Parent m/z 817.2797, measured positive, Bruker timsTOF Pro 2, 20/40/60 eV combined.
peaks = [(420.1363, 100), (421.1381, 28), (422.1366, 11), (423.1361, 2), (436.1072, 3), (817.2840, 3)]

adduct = [2M+Na]+
neutral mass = 397.1460
formula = C21H23N3O3S
